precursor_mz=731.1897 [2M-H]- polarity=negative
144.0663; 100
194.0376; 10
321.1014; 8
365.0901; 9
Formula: C17H19ClN2O5
Rdbe: 9
Smiles: O=C(O)CC1CN(C(=O)C2CCN(c3ccc(Cl)cc3)C2=O)CCO1
Instrument: Bruker timsTOF Pro 2
Collision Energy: 60 eV
Ccs: 251.6
